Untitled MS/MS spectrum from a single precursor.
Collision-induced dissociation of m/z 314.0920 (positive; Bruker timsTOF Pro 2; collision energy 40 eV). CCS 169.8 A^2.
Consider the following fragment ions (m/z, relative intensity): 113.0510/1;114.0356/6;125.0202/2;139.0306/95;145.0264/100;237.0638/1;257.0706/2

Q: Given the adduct [M+H]+, what is the neutral mass? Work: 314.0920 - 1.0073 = 313.0847 Da.
Formula: C14H11F4N3O, +2.9 ppm, RDBE 9 (one of 54 candidates at 10 ppm).
MS2 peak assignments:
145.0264 C7H4F3+, loss of C7H8FN3O
139.0306 C6H4FN2O+, loss of C8H8F3N
Likely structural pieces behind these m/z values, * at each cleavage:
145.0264 *Cc1cc(F)c(F)c(F)c1
139.0306 *C(=O)Nc1ccncc1F
With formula C14H11F4N3O, the structure that explains the spectrum is CN(Cc1cc(F)c(F)c(F)c1)C(=O)Nc1ccncc1F.
